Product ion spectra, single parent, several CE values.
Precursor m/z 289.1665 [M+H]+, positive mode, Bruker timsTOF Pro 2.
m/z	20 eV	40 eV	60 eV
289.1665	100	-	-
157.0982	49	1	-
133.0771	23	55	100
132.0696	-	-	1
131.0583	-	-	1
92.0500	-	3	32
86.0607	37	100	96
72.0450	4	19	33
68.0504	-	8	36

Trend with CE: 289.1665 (C15H21N4O2+) dominant early, 133.0771 (C8H9N2+) dominant late.
{"formula": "C15H20N4O2", "smiles": "Cc1nc2ccccc2n1CCNC(=O)C1CC(O)CN1"}
